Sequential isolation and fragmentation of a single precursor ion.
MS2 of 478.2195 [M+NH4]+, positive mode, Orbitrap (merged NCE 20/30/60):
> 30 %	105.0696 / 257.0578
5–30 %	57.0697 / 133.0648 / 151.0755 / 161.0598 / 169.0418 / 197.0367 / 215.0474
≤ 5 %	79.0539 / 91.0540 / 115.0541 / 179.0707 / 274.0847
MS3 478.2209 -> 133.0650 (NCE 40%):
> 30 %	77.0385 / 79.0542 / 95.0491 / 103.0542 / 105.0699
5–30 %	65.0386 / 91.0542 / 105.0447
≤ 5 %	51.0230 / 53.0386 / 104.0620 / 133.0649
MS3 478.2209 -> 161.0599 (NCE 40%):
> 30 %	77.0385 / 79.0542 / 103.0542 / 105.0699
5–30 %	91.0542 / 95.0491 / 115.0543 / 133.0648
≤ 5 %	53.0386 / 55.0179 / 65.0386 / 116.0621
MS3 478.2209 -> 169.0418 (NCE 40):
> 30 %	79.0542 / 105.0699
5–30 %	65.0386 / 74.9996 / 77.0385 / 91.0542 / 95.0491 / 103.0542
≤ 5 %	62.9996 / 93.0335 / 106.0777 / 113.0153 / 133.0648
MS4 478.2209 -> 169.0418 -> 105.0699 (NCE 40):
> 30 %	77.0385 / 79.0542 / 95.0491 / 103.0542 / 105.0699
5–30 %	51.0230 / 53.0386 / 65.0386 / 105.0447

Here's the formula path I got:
C22H37ClNO8+ -(C13H28ClNO7)-> C9H9O+
C22H37ClNO8+ -(C12H28ClNO6)-> C10H9O2+
C22H37ClNO8+ -(C13H27NO7)-> C9H10ClO+ -(CHClO)-> C8H9+
1. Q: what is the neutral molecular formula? C22H33ClO8
2. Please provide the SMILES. CC(=O)OC1CC2C(COC(=O)CC(C)C)=COC(OC(=O)CC(C)C)C2C1(O)CCl
3. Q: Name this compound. Chlorovaltrate K
